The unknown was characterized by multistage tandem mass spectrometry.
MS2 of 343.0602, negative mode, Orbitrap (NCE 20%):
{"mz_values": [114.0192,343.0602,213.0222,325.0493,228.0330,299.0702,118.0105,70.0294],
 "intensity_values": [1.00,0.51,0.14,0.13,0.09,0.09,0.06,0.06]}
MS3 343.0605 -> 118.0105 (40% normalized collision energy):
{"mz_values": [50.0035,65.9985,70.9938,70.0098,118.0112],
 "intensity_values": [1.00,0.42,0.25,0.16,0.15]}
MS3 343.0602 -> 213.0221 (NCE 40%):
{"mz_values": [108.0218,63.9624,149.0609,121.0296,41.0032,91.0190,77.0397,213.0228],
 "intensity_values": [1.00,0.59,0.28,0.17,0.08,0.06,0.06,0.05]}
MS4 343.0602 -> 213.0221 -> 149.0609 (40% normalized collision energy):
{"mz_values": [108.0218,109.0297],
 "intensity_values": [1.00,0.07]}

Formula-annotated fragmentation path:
C13H15N2O7S- -(C4H6N2O3)-> C9H9O4S- -(O2S)-> C9H9O2-
- Which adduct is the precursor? [M-H]-
- MolecularFormula: C13H16N2O7S
- Structure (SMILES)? NC(=O)CC(NS(=O)(=O)c1ccc2c(c1)OCCCO2)C(=O)O
- Annotated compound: (2S)-3-carbamoyl-2-(3,4-dihydro-2H-1,5-benzodioxepine-7-sulfonamido)propanoic acid
